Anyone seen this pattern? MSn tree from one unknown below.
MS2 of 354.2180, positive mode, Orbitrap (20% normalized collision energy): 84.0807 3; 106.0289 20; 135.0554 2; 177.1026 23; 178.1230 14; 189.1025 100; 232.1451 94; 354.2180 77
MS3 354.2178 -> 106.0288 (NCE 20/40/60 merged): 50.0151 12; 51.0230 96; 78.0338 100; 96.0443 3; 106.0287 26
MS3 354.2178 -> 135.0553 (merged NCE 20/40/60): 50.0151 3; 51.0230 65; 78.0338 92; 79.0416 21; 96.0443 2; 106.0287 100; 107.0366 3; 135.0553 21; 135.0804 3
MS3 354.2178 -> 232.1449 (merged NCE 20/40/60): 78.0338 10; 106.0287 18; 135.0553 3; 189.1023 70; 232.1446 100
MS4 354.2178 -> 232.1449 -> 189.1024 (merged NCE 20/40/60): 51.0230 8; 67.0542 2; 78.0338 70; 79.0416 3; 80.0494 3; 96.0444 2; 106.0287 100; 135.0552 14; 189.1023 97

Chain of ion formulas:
C21H28N3O2+ -(C15H24N2O)-> C6H4NO+
C21H28N3O2+ -(C14H21NO)-> C7H7N2O+
C21H28N3O2+ -(C8H10O)-> C13H18N3O+ -(C2H5N)-> C11H13N2O+
Precursor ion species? [M+H]+. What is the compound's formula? C21H27N3O2. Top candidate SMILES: Cc1ccc(C)c(OCCNC2CCN(C(=O)c3ccncc3)CC2)c1.
